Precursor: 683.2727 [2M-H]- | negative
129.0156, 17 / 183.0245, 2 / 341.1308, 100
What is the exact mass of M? 342.1391. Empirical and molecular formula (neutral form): C16H20F2N2O4. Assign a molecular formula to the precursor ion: C32H39F4N4O8-. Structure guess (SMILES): CC(Oc1cccc(F)c1F)C(=O)N1CCN(CCC(=O)O)CC1. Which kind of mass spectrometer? Bruker timsTOF Pro 2. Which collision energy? 40 eV. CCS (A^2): 247.8.
